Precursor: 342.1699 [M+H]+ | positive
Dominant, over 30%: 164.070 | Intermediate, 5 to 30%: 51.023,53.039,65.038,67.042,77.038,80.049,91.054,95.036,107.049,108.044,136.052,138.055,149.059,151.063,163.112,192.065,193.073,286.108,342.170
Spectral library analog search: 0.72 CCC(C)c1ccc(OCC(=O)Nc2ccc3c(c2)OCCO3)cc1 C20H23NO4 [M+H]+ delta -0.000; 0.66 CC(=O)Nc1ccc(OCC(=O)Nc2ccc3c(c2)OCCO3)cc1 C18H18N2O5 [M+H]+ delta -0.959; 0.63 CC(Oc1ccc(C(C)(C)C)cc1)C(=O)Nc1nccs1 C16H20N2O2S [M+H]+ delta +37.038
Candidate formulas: C20H23NO4 (-0.2 ppm), C15H24ClN5O2 (+2.3 ppm), C17H24FNO5 (-3.6 ppm); 22 CHNOPSFCl formulas within 5 ppm
Formula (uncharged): C20H23NO4
Give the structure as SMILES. CCC(C(=O)NCCC(O)c1ccc2c(c1)OCO2)c1ccccc1
Instrument: Orbitrap ID-X, MSn scans merged into one pseudo-MS2
Which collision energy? NCE 20/30/40/60 merged
